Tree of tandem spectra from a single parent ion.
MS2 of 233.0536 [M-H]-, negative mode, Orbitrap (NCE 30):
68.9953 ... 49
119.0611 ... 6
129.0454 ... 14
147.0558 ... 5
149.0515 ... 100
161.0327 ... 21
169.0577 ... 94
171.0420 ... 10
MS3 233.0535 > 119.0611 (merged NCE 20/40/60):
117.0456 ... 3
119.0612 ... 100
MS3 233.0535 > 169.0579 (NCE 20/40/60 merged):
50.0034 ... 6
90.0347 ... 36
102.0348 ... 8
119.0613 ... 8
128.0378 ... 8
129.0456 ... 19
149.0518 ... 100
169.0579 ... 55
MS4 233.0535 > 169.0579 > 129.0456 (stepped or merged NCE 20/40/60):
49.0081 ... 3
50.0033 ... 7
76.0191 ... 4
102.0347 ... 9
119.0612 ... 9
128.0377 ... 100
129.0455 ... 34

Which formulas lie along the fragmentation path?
C9H8F3N2O2- -(C2HF3O2)-> C7H7N2-
C9H8F3N2O2- -(CHFO2)-> C8H7F2N2- -(F2H2)-> C8H5N2-
Question: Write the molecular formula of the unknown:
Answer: C9H9F3N2O2
Question: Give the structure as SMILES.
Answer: O=C(O)Cn1nc(C(F)(F)F)c2c1CCC2
